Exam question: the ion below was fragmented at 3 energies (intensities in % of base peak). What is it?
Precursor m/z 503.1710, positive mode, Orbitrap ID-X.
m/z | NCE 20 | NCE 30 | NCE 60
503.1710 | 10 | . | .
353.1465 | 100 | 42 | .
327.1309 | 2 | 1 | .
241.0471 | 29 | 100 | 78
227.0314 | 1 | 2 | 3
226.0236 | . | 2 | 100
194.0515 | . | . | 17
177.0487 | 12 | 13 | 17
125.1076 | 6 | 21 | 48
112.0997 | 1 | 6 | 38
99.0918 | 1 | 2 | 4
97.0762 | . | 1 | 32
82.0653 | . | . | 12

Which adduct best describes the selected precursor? [M+H]+. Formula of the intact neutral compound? C23H30N6OS3. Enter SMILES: CSc1cc(C)nc(SC)c1NC(=O)CN1CCN(CCSc2nc3ccccc3[nH]2)CC1.
